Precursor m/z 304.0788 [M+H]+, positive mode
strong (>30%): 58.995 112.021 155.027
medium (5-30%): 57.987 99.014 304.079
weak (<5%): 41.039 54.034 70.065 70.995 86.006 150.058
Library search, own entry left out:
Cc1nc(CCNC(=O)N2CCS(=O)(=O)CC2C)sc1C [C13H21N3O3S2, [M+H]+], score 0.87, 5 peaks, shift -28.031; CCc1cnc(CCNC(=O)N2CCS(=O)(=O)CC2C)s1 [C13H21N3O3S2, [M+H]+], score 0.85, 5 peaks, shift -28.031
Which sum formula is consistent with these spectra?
C11H17N3O3S2
Q: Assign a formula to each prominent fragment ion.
155.027 C6H7N2OS+, 112.021 C5H6NS+, 99.014 C4H5NS+, 58.995 C2H3S+, 57.987 C2H2S+, 54.034 C3H4N+
Report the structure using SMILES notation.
CC1CS(=O)(=O)CCN1C(=O)NCCc1nccs1
Instrument:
Orbitrap ID-X, MSn scans merged into one pseudo-MS2
CE:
stepped or merged NCE 15/20/40/60
